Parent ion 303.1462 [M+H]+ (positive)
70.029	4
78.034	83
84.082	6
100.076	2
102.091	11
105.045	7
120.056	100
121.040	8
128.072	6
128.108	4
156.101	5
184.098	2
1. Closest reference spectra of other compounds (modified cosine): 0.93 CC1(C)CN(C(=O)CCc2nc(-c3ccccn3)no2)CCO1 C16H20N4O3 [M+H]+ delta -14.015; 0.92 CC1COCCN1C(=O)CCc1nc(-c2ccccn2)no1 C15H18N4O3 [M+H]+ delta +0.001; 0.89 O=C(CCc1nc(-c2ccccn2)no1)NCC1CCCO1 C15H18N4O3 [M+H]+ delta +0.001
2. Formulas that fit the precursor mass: C15H18N4O3 (+3.4 ppm), C12H22ClF3N2O (+5.5 ppm), C11H24ClFN2O4 (-6.4 ppm); 32 CHNOPSFCl formulas within 10 ppm
3. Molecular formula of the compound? C15H18N4O3
4. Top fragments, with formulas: 156.101 C8H14NO2+; 128.108 C7H14NO+; 128.072 C6H10NO2+; 120.056 C6H6N3+; 102.091 C5H12NO+; 84.082 C5H10N+; 78.034 C5H4N+; 70.029 C3H4NO+
5. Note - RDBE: 9
6. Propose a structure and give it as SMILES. CC1CN(C(=O)CCc2nc(-c3ccccn3)no2)CCO1
7. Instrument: Bruker timsTOF Pro 2
8. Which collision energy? 60 eV
